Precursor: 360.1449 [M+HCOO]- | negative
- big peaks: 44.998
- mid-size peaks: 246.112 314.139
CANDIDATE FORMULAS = C18H21NO4 (-1.1 ppm), C10H23ClFN5O3 (-2.1 ppm), C11H27ClN3O3P (-3.7 ppm); 19 CHNOPSFCl formulas within 5 ppm
FORMULA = C18H21NO4
SMILES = CCOc1ccc(C(=O)NCC(O)(c2ccco2)C2CC2)cc1
INSTRUMENT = Orbitrap ID-X
COLLISION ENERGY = NCE 20
